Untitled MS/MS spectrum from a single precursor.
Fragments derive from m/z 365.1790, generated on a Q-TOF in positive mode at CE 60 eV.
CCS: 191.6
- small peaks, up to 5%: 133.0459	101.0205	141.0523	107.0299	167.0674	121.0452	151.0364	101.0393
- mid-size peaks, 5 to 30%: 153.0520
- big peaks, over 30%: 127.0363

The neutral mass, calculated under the [M+H]+ assumption, is 365.1790 - 1.0073 = 364.1717 Da.
Accurate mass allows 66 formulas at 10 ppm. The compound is C18H22F2N4O2 (+1.8 ppm, 9 rings plus double bonds).
Main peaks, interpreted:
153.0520 C9H7F2+, loss of C9H16N4O2
127.0363 C7H5F2+, loss of C11H18N4O2
Substructures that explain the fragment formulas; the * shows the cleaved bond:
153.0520 *C(*)CCc1ccc(F)cc1F
127.0363 *Cc1ccc(F)cc1F
Matched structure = 4-[2-(2,4-difluorophenyl)ethyl]-N-[(5-methyl-1,2,4-oxadiazol-3-yl)methyl]piperidine-1-carboxamide, C18H22F2N4O2, Cc1nc(CNC(=O)N2CCC(CCc3ccc(F)cc3F)CC2)no1
